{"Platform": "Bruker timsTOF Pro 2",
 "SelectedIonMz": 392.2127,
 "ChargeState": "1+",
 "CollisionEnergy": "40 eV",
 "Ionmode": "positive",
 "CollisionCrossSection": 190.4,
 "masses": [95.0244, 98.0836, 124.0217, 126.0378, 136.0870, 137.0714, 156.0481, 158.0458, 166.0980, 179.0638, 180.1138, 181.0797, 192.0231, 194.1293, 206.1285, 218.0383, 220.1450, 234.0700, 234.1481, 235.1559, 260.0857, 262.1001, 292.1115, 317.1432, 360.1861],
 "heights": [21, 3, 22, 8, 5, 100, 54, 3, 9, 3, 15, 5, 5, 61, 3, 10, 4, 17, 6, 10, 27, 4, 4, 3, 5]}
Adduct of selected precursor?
[M+H]+
Candidate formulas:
C18H34ClN3O2S (-1.5 ppm), C19H29N5O2S (+3.1 ppm), C13H32Cl2FN7O (+6.3 ppm); 60 CHNOPSFCl formulas within 10 ppm
Formula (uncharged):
C19H29N5O2S
What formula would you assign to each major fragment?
194.1293 C10H16N3O+, 156.0481 C7H10NOS+, 137.0714 C7H9N2O+, 124.0217 C6H6NS+, 95.0244 C4H3N2O+
Sum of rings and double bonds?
8
Identify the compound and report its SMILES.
COC(C)c1nc(CN2CCCN(C(=O)c3ccn(C(C)C)n3)CC2)cs1
